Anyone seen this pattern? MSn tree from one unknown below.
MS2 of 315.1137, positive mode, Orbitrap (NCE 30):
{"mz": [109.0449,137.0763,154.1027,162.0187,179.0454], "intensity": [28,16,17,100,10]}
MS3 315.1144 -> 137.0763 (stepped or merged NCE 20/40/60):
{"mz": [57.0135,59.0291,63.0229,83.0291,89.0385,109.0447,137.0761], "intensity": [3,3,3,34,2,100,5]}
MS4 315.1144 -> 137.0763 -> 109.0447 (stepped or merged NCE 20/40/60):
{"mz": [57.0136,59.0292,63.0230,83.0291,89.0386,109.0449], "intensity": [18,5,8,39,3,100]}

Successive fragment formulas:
C17H16FN2O3+ -(C8H6N2O3)-> C9H10F+ -(C2H4)-> C7H6F+
Q: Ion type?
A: [M+H]+
Q: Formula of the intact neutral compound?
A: C17H15FN2O3
Q: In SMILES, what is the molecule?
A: c1(C(=O)NCC(C)c2cccc(F)c2)cccc2[nH]c(=O)oc12
